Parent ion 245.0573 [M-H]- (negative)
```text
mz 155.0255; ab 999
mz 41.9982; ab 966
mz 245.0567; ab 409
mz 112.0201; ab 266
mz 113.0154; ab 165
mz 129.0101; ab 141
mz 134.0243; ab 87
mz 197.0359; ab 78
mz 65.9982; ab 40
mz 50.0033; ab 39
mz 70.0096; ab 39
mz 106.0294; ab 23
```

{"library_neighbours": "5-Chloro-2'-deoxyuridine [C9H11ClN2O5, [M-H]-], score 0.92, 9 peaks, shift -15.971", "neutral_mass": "246.0652", "candidate_formulas": "C12H16ClFS (+0.2 ppm), C12H10N2O4 (+2.1 ppm), C9H11FN2O5 (-2.5 ppm), C10H12F2N2OS (+3.0 ppm), C8H17F2O2PS (-3.7 ppm); 13 CHNOPSFCl formulas within 5 ppm", "formula": "C9H11FN2O5", "diagnostic_ions": "41.9982 = cyanate", "class": "Pyrimidine 2-deoxyribonucleosides", "smiles": "O=c1[nH]c(=O)n(C2CC(O)C(CO)O2)cc1F", "name": "floxuridine", "instrument": "Orbitrap ID-X, MSn scans merged into one pseudo-MS2", "collision_energy": "stepped or merged NCE 20/30/40/60"}
